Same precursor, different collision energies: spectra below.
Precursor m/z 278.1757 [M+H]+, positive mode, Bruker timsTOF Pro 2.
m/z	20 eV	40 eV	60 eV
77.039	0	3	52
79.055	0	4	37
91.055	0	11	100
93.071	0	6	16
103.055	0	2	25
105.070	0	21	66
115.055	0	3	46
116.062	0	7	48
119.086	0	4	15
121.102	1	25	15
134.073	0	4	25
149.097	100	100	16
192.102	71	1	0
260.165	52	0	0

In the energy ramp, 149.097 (C10H13O+) starts as the base peak and 91.055 (C7H7+) ends as it.
Question: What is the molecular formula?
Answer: C16H23NO3
Question: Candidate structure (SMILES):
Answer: C1CCC1(O)CC(=O)NCCc1cc(C)c(O)c(C)c1
Question: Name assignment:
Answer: N-[2-(4-hydroxy-3,5-dimethylphenyl)ethyl]-2-(1-hydroxycyclobutyl)acetamide
